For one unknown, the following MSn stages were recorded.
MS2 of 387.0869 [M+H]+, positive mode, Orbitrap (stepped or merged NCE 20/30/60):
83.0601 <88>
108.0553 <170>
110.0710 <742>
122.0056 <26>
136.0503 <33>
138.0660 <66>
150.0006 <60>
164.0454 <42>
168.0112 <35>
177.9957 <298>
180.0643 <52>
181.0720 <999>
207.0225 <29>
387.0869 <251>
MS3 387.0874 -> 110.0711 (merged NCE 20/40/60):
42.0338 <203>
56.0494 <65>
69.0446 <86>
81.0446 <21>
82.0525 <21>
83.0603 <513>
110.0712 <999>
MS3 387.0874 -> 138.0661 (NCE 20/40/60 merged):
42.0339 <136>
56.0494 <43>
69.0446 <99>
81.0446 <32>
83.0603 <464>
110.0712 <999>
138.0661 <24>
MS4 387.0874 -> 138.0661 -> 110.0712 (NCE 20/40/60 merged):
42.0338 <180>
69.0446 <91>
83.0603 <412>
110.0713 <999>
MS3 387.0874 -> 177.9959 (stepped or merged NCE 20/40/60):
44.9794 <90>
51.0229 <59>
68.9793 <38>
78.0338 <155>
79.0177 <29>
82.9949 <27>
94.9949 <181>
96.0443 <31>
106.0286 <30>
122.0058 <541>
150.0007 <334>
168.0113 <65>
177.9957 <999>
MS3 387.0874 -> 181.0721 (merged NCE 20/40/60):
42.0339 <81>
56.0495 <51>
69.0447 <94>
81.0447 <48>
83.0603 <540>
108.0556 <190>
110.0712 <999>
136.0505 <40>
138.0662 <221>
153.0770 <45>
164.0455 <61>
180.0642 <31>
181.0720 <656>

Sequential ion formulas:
C16H15N6O4S+ -(C11H7N3O4S)-> C5H8N3+
C16H15N6O4S+ -(C10H7N3O3S)-> C6H8N3O+ -(CO)-> C5H8N3+
C16H15N6O4S+ -(C8H11N5O2)-> C8H4NO2S+
C16H15N6O4S+ -(C9H6N2O2S)-> C7H9N4O2+
FORMULA	C16H14N6O4S
SMILES	Cn1ccnc1C1(CNC(=O)c2cc3cc[nH]c(=O)c3s2)NC(=O)NC1=O
